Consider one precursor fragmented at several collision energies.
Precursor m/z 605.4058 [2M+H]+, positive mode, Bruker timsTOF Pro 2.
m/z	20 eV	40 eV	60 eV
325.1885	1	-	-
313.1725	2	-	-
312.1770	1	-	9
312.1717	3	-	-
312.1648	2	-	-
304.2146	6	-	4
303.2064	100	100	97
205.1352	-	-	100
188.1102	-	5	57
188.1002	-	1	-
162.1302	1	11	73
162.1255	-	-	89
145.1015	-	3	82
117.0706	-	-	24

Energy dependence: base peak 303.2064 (C18H27N2O2+) at low CE -> 205.1352 (C12H17N2O+) at high CE.
formula	C18H26N2O2
smiles	O=C(NC1CCC(O)CC1)N1CCC(Cc2ccccc2)C1
